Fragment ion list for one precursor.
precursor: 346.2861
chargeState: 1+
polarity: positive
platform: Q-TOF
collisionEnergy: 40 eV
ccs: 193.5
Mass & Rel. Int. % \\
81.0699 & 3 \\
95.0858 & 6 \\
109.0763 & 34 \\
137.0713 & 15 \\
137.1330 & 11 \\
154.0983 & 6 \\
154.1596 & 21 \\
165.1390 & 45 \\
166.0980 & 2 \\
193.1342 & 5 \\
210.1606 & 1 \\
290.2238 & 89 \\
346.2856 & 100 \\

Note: [M+H]+ assumed; M = 346.2861 - 1.0073 = 345.2788 Da.
Against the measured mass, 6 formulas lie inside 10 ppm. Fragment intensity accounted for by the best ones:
C18H36FN3O2 -1.0 ppm, 17%
C21H35N3O +2.3 ppm, 100%
C14H32FN9 +6.8 ppm, 51%
Formula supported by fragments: C21H35N3O, +2.3 ppm, RDBE 6.
Fragment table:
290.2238 C17H28N3O+, loss of butene (C4H8)
165.1390 C10H17N2+, loss of C11H19NO
154.1596 C10H20N+, loss of C11H16N2O
137.1330 C10H17+, loss of C11H19N3O
137.0713 C7H9N2O+, loss of C14H27N
109.0763 C6H9N2+, loss of C15H27NO
95.0858 C7H11+, loss of C14H25N3O
Candidate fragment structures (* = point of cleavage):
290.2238 *n1nc(C)c(CC(=O)N2CC3(C)CC2CC(C)(C)C3)c1C
165.1390 *Cc1c(C)nn(CC(C)C)c1C
154.1596 *N1CC2(C)CC1CC(C)(C)C2
137.1330 *CC1(C)CC(*)CC(C)(C)C1
What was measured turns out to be Cc1nn(CC(C)C)c(C)c1CC(=O)N1CC2(C)CC1CC(C)(C)C2, i.e. C21H35N3O.
